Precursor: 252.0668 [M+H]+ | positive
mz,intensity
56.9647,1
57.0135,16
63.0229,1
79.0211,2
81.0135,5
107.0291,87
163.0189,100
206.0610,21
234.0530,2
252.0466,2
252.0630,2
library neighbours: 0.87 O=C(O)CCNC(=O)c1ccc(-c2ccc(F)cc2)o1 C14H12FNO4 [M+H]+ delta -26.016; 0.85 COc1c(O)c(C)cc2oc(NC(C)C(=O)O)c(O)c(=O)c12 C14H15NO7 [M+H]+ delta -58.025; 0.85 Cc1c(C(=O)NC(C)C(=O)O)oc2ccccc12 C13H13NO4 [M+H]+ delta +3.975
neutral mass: 251.0594
candidate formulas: C12H10FNO4 (+0.5 ppm), C8H15ClN3O2P (+1.9 ppm), C7H11ClFN5O2 (+4.0 ppm), C7H14ClN5OS (-4.9 ppm); 12 CHNOPSFCl formulas within 5 ppm
formula: C12H10FNO4
fragments: 206.0610 C11H9FNO2+; 163.0189 C9H4FO2+; 107.0291 C7H4F+
instrument: Orbitrap ID-X, MSn scans merged into one pseudo-MS2
collision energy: NCE 20/30/40/60 merged
